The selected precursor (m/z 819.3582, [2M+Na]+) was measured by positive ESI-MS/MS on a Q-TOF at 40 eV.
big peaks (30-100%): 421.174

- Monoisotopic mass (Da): 398.1842
- Identify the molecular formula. C22H26N2O5
- Which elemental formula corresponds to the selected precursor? C44H52N4NaO10+
- Major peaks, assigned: 421.174 C22H26N2NaO5+
